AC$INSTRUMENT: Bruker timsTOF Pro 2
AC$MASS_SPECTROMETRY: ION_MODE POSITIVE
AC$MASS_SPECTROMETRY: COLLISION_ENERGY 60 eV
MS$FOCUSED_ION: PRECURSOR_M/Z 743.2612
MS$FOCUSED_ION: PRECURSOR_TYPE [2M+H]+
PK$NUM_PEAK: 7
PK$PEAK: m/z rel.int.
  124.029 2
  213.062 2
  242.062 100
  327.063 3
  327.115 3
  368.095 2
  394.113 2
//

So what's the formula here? C19H18FN3O4
Write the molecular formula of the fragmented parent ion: C38H37F2N6O8+
List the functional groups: amide, benzene ring, morpholine, aryl fluoride
Structure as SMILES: NC(=O)C1CN(C(=O)c2cccc(NC(=O)c3ccc(F)cc3)c2)CCO1
